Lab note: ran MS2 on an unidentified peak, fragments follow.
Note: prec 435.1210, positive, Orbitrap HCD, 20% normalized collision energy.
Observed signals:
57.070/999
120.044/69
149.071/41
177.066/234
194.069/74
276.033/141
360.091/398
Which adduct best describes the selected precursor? [M+H]+. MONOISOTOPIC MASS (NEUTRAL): 434.1148. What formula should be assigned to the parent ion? C20H23N2O7S+. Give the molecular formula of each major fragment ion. 360.091 C18H18NO5S+; 276.033 C13H10NO4S+; 194.069 C9H10N2O3+; 177.066 C9H9N2O2+; 149.071 C8H9N2O+; 120.044 C7H6NO+; 57.070 C4H9+. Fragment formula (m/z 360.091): C18H18NO5S+. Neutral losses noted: C2H5NO2 (glycine) to 360.091. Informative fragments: 57.070 = butyl cation. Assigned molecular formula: C20H22N2O7S. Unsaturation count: 11. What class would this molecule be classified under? Benzene and substituted derivatives / Benzoic acids and derivatives. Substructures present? carboxylic acid; ester; amide; aniline nitrogen; sulfonamide; benzene ring. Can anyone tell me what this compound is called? Sivelestat. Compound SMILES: CC(C)(C)C(=O)Oc1ccc(S(=O)(=O)Nc2ccccc2C(=O)NCC(=O)O)cc1.
